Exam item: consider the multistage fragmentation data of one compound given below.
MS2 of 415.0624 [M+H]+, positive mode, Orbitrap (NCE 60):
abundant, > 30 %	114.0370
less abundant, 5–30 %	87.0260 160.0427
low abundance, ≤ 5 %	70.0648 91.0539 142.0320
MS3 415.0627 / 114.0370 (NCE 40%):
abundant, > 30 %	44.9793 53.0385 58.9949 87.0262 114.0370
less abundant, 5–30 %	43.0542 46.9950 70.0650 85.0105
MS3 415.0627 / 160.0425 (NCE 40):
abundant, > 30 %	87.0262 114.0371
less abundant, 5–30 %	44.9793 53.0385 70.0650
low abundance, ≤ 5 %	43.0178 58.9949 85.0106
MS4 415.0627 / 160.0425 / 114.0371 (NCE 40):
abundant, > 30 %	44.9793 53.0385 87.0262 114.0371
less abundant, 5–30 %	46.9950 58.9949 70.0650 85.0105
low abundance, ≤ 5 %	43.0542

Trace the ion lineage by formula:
C16H19N2O7S2+, minus C11H11NO7S gives C5H8NS+
C16H19N2O7S2+, minus C10H9NO5S gives C6H10NO2S+, minus CH2O2 gives C5H8NS+
Assigned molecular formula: C16H18N2O7S2
What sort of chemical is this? Amino acids, peptides, and analogues
Give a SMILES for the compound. CC1(C)SC2C(NC(=O)C(c3ccccc3)S(=O)(=O)O)C(=O)N2C1C(=O)O
Name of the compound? Sulbenicillin
